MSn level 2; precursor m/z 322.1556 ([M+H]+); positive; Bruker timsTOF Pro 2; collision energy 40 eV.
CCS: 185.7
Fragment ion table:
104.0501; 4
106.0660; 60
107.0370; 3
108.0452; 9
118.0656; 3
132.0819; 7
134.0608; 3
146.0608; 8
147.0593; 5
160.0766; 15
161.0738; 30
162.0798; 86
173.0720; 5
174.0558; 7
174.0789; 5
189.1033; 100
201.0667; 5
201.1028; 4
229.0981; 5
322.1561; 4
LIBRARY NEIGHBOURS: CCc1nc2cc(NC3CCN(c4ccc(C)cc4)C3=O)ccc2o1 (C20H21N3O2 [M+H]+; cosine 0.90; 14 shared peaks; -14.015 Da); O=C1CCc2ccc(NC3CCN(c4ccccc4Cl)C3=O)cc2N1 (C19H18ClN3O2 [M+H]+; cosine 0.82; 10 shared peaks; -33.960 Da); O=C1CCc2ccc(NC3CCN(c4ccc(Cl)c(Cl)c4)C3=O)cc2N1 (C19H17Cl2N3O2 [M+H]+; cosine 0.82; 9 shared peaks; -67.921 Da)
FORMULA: C19H19N3O2
PRECURSOR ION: C19H20N3O2+
RDBE: 12
SMILES: CCc1nc2cc(NC3CCN(c4ccccc4)C3=O)ccc2o1
